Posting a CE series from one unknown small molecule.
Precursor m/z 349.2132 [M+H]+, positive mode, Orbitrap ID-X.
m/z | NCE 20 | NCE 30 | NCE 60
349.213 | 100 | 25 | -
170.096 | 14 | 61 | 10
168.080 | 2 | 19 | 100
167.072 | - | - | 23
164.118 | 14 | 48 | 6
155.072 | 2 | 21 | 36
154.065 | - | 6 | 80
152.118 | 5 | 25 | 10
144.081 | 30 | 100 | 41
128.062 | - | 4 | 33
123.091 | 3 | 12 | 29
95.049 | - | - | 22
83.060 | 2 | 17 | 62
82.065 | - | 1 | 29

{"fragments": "164.118 C9H14N3+; 152.118 C8H14N3+; 123.091 C7H11N2+; 83.060 C4H7N2+; 82.065 C5H8N+", "formula": "C20H24N6", "smiles": "Cn1ccnc1C1CCN(Cc2nnn(-c3ccccc3)c2C2CC2)C1"}
